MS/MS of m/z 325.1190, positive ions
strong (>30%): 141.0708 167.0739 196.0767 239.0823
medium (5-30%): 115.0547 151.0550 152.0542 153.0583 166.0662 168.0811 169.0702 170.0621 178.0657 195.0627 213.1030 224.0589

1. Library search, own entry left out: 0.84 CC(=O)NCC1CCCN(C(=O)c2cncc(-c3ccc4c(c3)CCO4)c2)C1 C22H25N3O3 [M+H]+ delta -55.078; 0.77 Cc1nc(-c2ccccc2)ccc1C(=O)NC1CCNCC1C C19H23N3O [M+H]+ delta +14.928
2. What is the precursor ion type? [M+H]+
3. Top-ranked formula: C18H16N2O4
4. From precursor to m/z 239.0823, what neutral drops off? C4H6O2
5. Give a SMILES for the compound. C(=O)(Nc1cccc(-c2ccc3c(c2)CCO3)n1)C1(C(=O)O)CC1
6. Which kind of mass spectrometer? Bruker timsTOF Pro 2
7. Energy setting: 60 eV
8. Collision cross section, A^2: 177.2
